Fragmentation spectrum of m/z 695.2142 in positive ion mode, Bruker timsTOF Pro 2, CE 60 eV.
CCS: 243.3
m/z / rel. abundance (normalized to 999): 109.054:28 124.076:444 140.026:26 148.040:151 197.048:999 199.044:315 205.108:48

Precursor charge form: [2M+H]+
What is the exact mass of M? 347.1037
What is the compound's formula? C17H18ClN3O3
Fragment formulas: 197.048 C9H10ClN2O+, 148.040 C8H6NO2+, 124.076 C7H10NO+
2D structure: CNC(=O)c1ccc(Cl)c(NCC(=O)Nc2ccccc2OC)c1
Annotated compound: 4-chloro-3-({[(2-methoxyphenyl)carbamoyl]methyl}amino)-N-methylbenzamide
